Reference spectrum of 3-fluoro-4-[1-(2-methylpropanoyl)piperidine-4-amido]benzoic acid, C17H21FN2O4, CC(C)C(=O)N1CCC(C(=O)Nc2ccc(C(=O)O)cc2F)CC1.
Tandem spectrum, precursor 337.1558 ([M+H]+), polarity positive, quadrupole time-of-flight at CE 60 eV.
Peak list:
+ (0-5%): [68.051 / 78.036 / 82.066 / 90.035 / 166.065]
++ (5-30%): [77.040 / 84.046 / 93.058 / 110.041 / 138.035]
+++ (30-100%): [84.082 / 94.066 / 112.076]
Ion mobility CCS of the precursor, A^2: 184.9
